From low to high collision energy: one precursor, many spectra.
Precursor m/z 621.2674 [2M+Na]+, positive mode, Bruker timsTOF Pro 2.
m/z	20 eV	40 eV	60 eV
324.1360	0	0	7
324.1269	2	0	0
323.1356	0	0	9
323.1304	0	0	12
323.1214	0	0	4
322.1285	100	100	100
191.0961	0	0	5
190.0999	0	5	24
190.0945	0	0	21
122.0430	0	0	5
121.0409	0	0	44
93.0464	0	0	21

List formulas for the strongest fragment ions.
322.1285 C15H17N5NaO2+, 190.0945 C8H13N3NaO+, 121.0409 C6H5N2O+, 93.0464 C5H5N2+
Give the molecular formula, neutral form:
C15H17N5O2
Which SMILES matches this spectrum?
Cc1cnc(C(=O)N2CCCC2c2noc(C3CC3)n2)cn1
